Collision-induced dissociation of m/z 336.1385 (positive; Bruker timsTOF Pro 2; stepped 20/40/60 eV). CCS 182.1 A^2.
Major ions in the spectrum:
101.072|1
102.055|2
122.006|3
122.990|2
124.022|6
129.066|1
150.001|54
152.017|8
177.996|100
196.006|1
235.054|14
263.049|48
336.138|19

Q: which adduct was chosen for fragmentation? [M+H]+
Which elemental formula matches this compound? C16H21N3O3S
Identified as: N-tert-butyl-2-{N-ethyl-1-[2-(furan-2-yl)-1,3-thiazol-5-yl]formamido}acetamide
Identify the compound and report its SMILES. CCN(CC(=O)NC(C)(C)C)C(=O)c1cnc(-c2ccco2)s1
